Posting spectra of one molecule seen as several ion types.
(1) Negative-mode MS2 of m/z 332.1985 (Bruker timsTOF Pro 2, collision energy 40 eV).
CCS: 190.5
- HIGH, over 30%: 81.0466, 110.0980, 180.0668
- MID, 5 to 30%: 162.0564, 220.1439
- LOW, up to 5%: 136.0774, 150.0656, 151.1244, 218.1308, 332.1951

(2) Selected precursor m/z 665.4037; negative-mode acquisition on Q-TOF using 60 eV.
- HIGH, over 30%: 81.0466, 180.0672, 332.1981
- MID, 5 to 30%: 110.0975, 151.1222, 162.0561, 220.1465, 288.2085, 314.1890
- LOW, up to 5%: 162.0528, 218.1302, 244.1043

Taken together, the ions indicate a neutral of 333.2058 from 332.1985 as [M-H]-; 333.2055 from 665.4037 as [2M-H]-.
{"formula": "C18H27N3O3", "fragments": "from the [2M-H]- precursor, 332.1981 C18H26N3O3-; 314.1890 C18H24N3O2-; 180.0672 C9H10NO3-; 110.0975 C7H12N-; 81.0466 C4H5N2-", "smiles": "CCC(CC)n1nc(C)cc1C(=O)NC1CC2CC(C(=O)O)CC21"}
